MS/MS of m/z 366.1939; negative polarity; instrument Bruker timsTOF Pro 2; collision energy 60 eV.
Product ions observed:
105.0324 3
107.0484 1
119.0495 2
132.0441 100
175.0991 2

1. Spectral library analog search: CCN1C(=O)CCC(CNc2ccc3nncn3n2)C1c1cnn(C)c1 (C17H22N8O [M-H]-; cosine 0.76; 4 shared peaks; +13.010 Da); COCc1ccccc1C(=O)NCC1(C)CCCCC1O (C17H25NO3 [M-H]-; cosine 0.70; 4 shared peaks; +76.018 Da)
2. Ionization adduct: [M-H]-
3. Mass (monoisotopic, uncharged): 367.2008
4. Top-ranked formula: C20H25N5O2
5. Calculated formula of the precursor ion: C20H24N5O2-
6. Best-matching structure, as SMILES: CC(CCc1ccc(O)cc1)NC(=O)Nc1cnc2c(cnn2C(C)C)c1
